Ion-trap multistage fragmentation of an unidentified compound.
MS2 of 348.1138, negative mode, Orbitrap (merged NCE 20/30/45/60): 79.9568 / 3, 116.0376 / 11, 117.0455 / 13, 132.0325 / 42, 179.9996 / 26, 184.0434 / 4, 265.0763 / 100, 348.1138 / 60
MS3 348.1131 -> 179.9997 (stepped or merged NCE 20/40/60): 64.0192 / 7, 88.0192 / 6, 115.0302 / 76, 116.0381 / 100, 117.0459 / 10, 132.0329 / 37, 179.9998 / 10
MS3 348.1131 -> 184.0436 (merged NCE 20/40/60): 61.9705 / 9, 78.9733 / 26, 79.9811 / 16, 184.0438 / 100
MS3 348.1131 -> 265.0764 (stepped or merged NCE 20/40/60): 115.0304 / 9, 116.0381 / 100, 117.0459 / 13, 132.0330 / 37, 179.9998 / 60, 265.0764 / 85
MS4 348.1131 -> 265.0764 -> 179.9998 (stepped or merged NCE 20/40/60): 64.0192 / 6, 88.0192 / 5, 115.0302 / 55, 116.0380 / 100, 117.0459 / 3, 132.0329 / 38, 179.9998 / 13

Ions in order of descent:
C15H18N5O3S- -(C8H14N3O)-> C7H4N2O2S-
C15H18N5O3S- -(C4H5NO)-> C11H13N4O2S- -(C4H9N2)-> C7H4N2O2S-
Ionization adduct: [M-H]-. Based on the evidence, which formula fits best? C15H19N5O3S. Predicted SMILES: C=CCNC(=O)N1CCN(S(=O)(=O)c2c[nH]c3ncccc23)CC1.
